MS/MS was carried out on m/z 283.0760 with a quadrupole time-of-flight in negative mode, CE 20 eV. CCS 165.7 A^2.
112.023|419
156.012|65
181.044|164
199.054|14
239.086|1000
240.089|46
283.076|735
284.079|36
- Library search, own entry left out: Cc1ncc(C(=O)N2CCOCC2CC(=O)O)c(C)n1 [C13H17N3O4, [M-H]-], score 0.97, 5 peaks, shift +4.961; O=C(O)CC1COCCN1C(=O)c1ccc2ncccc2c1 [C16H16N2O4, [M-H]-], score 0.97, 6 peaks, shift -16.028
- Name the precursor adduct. [M-H]-
- Formulas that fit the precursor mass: C12H16N2O4S (+0.7 ppm), C7H17ClN6O2S (+3.7 ppm), C9H15ClF2N4O2 (-6.6 ppm), C16H8N6 (+7.9 ppm); 44 CHNOPSFCl formulas within 10 ppm
- Which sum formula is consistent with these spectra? C12H16N2O4S
- What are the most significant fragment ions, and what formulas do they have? 239.086 C11H15N2O2S-, 181.044 C8H9N2OS-, 112.023 C5H6NS-
- Observed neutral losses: CO2 (carbon dioxide) to 239.086
- Propose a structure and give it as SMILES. Cc1nc(C(=O)N2CCOCC2CC(=O)O)c(C)s1
